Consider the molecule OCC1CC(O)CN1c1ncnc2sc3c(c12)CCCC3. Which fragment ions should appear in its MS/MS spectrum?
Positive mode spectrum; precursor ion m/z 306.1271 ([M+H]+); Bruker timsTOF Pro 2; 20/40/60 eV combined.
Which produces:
strong (>30%): 306.1286 [C15H20N3O2S+]
medium (5-30%): 203.0395 218.0757 [C11H12N3S+] 231.0618 [C12H11N2OS+] 248.0862 [C12H14N3OS+]
weak (<5%): 174.0384 [C10H8NS+] 189.0474 [C10H9N2S+] 190.0490 202.0450 [C10H8N3S+] 204.0592 [C10H10N3S+] 206.0756 [C10H12N3S+] 207.0610 230.0758 [C12H12N3S+] 232.0915 [C12H14N3S+] 244.0915 [C13H14N3S+] 288.1170 [C15H18N3OS+]
Ion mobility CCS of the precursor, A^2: 170.8
